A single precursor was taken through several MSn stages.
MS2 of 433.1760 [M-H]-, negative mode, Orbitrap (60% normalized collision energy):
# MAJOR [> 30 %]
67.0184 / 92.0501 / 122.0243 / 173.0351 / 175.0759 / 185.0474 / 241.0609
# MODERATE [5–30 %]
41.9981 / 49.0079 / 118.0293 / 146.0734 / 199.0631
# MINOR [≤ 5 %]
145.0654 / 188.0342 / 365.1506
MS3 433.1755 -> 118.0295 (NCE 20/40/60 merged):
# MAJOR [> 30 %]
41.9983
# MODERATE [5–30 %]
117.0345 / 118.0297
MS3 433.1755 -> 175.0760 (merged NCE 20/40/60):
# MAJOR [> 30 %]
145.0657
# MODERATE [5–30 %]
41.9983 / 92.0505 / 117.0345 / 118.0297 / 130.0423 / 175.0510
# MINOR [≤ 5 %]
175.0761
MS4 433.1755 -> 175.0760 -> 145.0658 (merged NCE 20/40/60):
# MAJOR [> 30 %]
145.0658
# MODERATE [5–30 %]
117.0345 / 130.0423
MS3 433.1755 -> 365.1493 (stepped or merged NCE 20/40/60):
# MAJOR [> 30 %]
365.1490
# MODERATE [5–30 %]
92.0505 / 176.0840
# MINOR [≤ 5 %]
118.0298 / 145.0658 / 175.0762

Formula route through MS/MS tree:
C25H25N2O5- -(C18H21NO4)-> C7H4NO-
C25H25N2O5- -(C14H14N2O3)-> C11H11O2- -(CH2O)-> C10H9O-
C25H25N2O5- -(C4H4O)-> C21H21N2O4-
Formula: C25H26N2O5
Class: Anilides
Smiles: COc1ccc(C2(CNC(=O)c3ccc(NC(=O)c4ccco4)cc3)CCOCC2)cc1
